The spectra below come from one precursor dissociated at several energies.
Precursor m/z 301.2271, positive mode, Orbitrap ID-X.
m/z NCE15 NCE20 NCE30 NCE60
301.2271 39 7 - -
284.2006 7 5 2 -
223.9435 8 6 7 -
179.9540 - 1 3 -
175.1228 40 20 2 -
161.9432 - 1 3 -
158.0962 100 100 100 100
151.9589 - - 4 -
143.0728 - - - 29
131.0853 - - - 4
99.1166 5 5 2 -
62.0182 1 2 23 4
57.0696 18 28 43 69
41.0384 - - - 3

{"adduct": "[M+H]+", "fragments": "175.1228 C11H15N2+; 158.0962 C11H12N+; 143.0728 C10H9N+; 57.0696 C4H9+", "formula": "C19H28N2O", "smiles": "CCCC(CCC)C(=O)NCCc1c[nH]c2ccc(C)cc12"}
